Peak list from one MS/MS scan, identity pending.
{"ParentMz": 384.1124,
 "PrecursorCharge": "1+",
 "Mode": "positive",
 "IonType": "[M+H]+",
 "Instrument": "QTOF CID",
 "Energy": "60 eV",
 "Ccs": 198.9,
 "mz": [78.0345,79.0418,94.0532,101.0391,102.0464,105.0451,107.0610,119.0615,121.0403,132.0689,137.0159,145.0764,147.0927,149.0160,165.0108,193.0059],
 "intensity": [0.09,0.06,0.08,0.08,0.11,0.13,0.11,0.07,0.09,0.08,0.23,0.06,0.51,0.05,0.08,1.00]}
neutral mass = 383.1037
precursor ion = C20H19ClN3O3+
fragments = 193.0059 C10H6ClO2+; 137.0159 C8H6Cl+; 121.0403 C6H5N2O+; 107.0610 C6H7N2+; 105.0451 C6H5N2+; 102.0464 C8H6+; 94.0532 C5H6N2+; 78.0345 C5H4N+
formula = C20H18ClN3O3
rdbe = 13
groups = amide; lactam; benzene ring; pyridine; furan; aryl chloride
smiles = Cc1c(C(=O)NC2CCCN(c3cccnc3)C2=O)oc2c(Cl)cccc12
name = 7-chloro-3-methyl-N-[2-oxo-1-(pyridin-3-yl)piperidin-3-yl]-1-benzofuran-2-carboxamide
